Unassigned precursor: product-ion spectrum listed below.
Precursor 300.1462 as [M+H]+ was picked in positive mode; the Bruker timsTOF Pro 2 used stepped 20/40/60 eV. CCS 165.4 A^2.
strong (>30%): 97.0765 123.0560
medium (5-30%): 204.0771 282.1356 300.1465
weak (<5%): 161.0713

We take [M+H]+, so the intact neutral weighs 300.1462 - 1.0073 = 299.1389 Da.
26 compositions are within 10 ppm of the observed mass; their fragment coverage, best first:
C15H17N5O2 +2.3 ppm, 100%
C12H18FN5O3 -1.5 ppm, 96%
C13H22N3O3P -3.2 ppm, 96%
C12H21N5O2S -8.9 ppm, 96%
C10H18ClN9 +5.2 ppm, 94%
Looks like C15H17N5O2 is the answer: fragments fit, +2.3 ppm, RDBE 10.
Main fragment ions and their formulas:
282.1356 C15H16N5O+, loss of water (H2O)
204.0771 C10H10N3O2+, loss of C5H8N2
161.0713 C9H9N2O+, loss of C6H9N3O
123.0560 C6H7N2O+, loss of C9H11N3O
97.0765 C5H9N2+, loss of C10H9N3O2
Candidate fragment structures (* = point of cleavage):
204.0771 *C(=O)Nc1cccc(N2CCNC2=O)c1
161.0713 *c1cccc(N2CCNC2=O)c1
123.0560 *C(=O)c1cn(C)nc1C
97.0765 *c1cn(C)nc1C
Answer: 1,3-dimethyl-N-[3-(2-oxoimidazolidin-1-yl)phenyl]-1H-pyrazole-4-carboxamide; C15H17N5O2; Cc1nn(C)cc1C(=O)Nc1cccc(N2CCNC2=O)c1
